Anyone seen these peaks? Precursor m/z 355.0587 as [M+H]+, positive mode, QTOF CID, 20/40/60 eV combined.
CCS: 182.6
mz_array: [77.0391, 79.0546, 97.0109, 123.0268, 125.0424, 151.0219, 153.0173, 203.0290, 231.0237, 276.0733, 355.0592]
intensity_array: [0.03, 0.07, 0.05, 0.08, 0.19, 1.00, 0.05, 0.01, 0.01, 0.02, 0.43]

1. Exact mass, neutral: 354.0508
2. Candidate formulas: C15H12F6OS (+0.3 ppm), C15H15FN2O3S2 (+1.7 ppm), C15H18ClF3S2 (+6.7 ppm), C9H20ClO10P (+8.9 ppm); 155 CHNOPSFCl formulas within 10 ppm
3. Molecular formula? C15H15FN2O3S2
4. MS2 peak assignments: 125.0424 C7H9S+, 123.0268 C7H7S+, 97.0109 C5H5S+
5. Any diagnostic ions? 77.0391 = phenyl
6. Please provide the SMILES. CS(=O)(=O)Nc1cc(NC(=O)c2cc3c(s2)CCC3)ccc1F
